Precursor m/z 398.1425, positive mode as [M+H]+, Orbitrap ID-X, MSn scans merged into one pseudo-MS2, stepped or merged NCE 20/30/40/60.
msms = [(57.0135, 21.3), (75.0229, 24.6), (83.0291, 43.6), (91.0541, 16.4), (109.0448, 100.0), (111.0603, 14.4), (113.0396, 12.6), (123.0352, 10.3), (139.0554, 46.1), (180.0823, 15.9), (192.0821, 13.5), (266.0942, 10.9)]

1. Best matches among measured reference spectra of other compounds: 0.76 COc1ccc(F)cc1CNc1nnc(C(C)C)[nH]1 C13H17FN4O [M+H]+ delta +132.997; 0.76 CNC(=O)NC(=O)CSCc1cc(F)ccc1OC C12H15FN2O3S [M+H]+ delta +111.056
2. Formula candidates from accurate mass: C20H17F2N5O2 (+0.5 ppm), C16H29Cl2N3O2S (-1.3 ppm), C9H26Cl2FN9OS (+2.5 ppm), C24H25Cl2N (-3.0 ppm); 66 CHNOPSFCl formulas within 5 ppm
3. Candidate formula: C20H17F2N5O2
4. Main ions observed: 139.0554 C8H8FO+, 109.0448 C7H6F+, 91.0541 C7H7+, 83.0291 C5H4F+, 75.0229 C6H3+
5. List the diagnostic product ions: 109.0448 = fluorobenzyl; 91.0541 = benzyl/tropylium
6. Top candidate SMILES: Cc1c(-c2nc(Cc3cccc(F)c3)no2)nnn1CCOc1ccc(F)cc1
